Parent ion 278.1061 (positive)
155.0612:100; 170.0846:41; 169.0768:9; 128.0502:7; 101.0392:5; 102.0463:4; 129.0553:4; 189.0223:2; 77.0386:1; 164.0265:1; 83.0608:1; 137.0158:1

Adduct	[M+H]+
Neutral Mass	277.0982
Candidate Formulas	C14H16ClN3O (+2.3 ppm), C7H18F2N3O4P (-5.3 ppm), C7H13ClFN9 (+7.9 ppm), C7H12F5N5O (+9.5 ppm); 28 CHNOPSFCl formulas within 10 ppm
Formula	C14H16ClN3O
Precursor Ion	C14H17ClN3O+
Fragments	170.0846 C11H10N2+; 169.0768 C11H9N2+; 155.0612 C10H7N2+
Name	N-[(4-chlorophenyl)(1-methyl-1H-imidazol-2-yl)methyl]propanamide
Smiles	Clc1ccc(C(NC(=O)CC)c2nccn2C)cc1
Instrument	Bruker timsTOF Pro 2
Collision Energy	60 eV
Ccs	164.1
